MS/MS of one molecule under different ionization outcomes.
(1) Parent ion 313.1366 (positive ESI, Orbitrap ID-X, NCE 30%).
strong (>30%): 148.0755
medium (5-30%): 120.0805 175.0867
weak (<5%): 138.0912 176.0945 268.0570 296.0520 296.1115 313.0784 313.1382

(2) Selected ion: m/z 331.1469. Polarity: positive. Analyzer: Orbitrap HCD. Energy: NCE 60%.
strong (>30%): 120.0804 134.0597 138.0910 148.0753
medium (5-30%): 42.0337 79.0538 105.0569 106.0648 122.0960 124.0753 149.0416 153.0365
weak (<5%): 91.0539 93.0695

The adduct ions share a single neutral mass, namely 330.1399 from 313.1366 as [M+H-H2O]+; 330.1396 from 331.1469 as [M+H]+.
{"formula": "C18H22N2O2S", "fragments": "from the [M+H-H2O]+ precursor, 175.0867 C10H11N2O+; 148.0755 C9H10NO+; 120.0805 C8H10N+", "smiles": "CN(C)c1cccc(C(=O)NCC2(O)CCCc3sccc32)c1"}
